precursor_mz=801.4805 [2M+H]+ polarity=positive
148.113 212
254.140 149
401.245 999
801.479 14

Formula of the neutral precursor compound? C23H32N2O4. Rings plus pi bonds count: 9. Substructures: amide, lactam, benzene ring. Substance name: 4-{3,8-dioxa-11-azaspiro[5.6]dodecane-11-carbonyl}-1-(4-propylphenyl)pyrrolidin-2-one. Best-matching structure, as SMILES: CCCc1ccc(N2CC(C(=O)N3CCOCC4(CCOCC4)C3)CC2=O)cc1. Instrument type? Bruker timsTOF Pro 2. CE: 20/40/60 eV combined. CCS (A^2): 287.2.
